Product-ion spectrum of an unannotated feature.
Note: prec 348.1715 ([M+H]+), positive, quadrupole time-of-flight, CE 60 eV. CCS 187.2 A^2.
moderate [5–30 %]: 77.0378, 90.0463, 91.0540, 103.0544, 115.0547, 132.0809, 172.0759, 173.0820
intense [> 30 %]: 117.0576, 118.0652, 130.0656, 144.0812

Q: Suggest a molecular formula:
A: C21H21N3O2
Q: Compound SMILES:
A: c1ccc2c(C(=O)NCC3CC3c3cccnc3)c(C)c(=O)n(C)c2c1
Q: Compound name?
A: 1,3-dimethyl-2-oxo-N-{[(1R,2R)-2-(pyridin-3-yl)cyclopropyl]methyl}-1,2-dihydroquinoline-4-carboxamide
